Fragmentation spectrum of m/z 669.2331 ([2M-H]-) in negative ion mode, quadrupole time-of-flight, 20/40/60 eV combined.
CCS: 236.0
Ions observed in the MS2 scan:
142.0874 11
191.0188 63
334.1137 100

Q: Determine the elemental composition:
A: C12H16F3N5O3
Q: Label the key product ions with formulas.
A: 334.1137 C12H15F3N5O3-, 191.0188 C5H2F3N4O-, 142.0874 C7H12NO2-
Q: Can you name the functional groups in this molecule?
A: carboxylic acid; urea; piperidine; trifluoromethyl
Q: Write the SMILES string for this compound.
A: CC1CN(C(=O)NCc2nc(C(F)(F)F)n[nH]2)CCC1C(=O)O
